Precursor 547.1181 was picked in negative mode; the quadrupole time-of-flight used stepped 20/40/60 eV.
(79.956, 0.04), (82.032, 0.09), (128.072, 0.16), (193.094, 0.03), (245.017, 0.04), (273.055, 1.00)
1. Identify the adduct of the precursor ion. [2M-H]-
2. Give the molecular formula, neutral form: C10H14N2O5S
3. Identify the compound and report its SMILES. S(=O)(=O)(Cc1ccon1)N(CC(=O)O)C1CCC1
